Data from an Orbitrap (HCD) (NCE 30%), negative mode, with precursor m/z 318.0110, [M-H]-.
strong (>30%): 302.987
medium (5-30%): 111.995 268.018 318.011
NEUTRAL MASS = 319.0182
FORMULA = C14H10ClN3O2S
FRAGMENTS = 302.987 C13H6ClN3O2S-, 268.018 C13H6N3O2S-, 111.995 C5H3ClN-
RDBE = 11
SMILES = COc1ccc2nc(NC(=O)c3cccnc3Cl)sc2c1
